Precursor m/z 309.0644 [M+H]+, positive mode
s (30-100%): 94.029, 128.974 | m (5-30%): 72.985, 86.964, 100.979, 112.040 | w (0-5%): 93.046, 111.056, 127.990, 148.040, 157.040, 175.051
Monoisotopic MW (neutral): 308.0564. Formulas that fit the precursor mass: C14H13ClN2O4 (+2.4 ppm), C12H10ClFN6O (-5.7 ppm), C14H16Cl2F2O (+8.1 ppm); 77 CHNOPSFCl formulas within 10 ppm. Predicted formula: C14H13ClN2O4. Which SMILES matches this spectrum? O=C(Nc1ccnc(OC2CCOC2)c1)c1ccoc1Cl. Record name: 2-chloro-N-[2-(oxolan-3-yloxy)pyridin-4-yl]furan-3-carboxamide. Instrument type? Bruker timsTOF Pro 2. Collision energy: 60 eV. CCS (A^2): 168.9.
